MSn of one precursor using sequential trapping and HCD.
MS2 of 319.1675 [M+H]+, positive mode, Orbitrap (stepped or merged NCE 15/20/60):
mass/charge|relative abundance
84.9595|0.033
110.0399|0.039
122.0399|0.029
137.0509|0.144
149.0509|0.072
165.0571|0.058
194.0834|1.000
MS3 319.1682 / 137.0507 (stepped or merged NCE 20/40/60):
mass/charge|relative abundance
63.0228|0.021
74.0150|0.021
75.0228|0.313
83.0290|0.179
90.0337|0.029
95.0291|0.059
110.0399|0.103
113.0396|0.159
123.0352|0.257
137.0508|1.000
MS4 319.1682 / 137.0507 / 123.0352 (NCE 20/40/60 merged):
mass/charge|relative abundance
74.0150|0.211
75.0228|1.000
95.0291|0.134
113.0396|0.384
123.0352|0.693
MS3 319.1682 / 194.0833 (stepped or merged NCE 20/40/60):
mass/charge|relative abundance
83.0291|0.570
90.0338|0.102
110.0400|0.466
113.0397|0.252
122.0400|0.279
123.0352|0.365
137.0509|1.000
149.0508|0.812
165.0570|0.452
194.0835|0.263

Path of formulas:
C15H20FN6O+, minus C7H11NO gives C8H9FN5+
FORMULA	C15H19FN6O
SMILES	O=C(NCc1nnnn1-c1ccc(F)cc1)NC1CCCCC1
